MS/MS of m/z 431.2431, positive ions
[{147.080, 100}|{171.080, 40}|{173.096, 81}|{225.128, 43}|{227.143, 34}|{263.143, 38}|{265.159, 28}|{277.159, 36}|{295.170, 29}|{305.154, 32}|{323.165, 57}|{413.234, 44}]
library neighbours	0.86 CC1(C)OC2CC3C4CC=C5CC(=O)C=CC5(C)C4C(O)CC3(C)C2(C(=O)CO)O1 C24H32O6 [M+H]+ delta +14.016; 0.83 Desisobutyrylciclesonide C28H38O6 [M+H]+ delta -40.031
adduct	[M+H]+
candidate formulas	C21H31ClN8 (-0.5 ppm), C25H34O6 (+0.7 ppm), C12H35N10O3PS (+1.5 ppm); 51 CHNOPSFCl formulas within 5 ppm
formula	C25H34O6
fragments	323.165 C21H23O3+, 173.096 C12H13O+, 147.080 C10H11O+
class	Hydroxysteroids
groups	ketone, alcohol, steroid-type tetracycle
name	budesonide
smiles	OCC(=O)C12OC(CCC)OC1CC1C3CCC4=CC(=O)C=CC4(C)C3C(O)CC12C
instrument	Orbitrap ID-X
collision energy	NCE 20
